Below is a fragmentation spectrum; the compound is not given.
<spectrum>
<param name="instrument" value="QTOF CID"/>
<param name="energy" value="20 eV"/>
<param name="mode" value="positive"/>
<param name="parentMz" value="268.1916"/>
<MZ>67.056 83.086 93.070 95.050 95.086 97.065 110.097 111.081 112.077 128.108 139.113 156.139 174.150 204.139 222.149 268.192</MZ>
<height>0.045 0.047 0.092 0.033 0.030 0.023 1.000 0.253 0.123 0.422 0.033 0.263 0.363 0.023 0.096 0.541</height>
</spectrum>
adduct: [M+H]+
formula: C15H25NO3
smiles: CCOC1CC(CO)(NC(=O)C2CC=CC2)C1(C)C
